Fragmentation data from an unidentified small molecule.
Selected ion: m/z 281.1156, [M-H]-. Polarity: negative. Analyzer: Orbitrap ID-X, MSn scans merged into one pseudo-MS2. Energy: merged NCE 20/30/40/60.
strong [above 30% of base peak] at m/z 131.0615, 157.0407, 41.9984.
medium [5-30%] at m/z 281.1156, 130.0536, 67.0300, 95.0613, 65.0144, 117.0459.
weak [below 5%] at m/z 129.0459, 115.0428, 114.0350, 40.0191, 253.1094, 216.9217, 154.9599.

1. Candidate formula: C14H14N6O
2. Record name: 1-ethyl-N-[4-(1H-1,2,3-triazol-1-yl)phenyl]-1H-pyrazole-4-carboxamide
3. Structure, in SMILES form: CCn1cc(C(=O)Nc2ccc(-n3ccnn3)cc2)cn1
